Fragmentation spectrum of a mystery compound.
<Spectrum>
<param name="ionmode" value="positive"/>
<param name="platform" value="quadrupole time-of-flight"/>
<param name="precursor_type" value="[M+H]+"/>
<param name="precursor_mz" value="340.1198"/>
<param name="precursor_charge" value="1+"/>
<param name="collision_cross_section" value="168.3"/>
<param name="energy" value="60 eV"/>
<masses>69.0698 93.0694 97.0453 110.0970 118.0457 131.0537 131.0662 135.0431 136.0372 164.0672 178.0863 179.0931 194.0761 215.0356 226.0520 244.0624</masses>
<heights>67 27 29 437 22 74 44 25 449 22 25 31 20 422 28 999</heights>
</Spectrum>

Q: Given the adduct [M+H]+, what is the neutral mass? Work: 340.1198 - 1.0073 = 339.1125 Da.
Of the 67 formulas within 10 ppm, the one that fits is C14H20F3NO3S (+2.7 ppm, RDBE 4).
Explaining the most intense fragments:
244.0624 C8H13F3NO2S+, loss of C6H8O
215.0356 C7H10F3O2S+, loss of C7H11NO
136.0372 C5H5F3N+, loss of C9H16O3S
131.0537 C6H11OS+, loss of C8H10F3NO2
110.0970 C7H12N+, loss of C7H9F3O3S
Answer: C14H20F3NO3S, C1CC2(C(F)(F)F)CN(C(=O)C3CCCC3)CC2S(=O)(=O)C1
